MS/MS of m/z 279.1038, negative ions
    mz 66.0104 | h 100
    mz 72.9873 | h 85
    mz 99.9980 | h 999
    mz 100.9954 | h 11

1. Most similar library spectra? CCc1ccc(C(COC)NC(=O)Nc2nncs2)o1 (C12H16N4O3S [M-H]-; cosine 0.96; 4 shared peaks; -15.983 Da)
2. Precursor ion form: [M-H]-
3. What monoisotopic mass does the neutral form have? 280.1106
4. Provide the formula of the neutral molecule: C11H16N6OS
5. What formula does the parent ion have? C11H15N6OS-
6. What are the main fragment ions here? 99.9980 C2H2N3S-
7. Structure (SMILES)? Cc1nn(C(C)C)c(C)c1NC(=O)Nc1nncs1
8. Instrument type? Bruker timsTOF Pro 2
9. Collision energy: 40 eV
10. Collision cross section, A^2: 172.4
